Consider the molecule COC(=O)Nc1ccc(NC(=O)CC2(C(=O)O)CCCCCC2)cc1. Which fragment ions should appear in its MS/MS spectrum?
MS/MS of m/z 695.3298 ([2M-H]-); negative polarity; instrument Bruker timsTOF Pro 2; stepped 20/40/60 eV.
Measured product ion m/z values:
m/e, Abundance
133.0402, 3
165.0668, 9
181.0869, 13
297.1241, 2
303.1712, 4
315.1348, 21
329.1508, 10
347.1623, 100
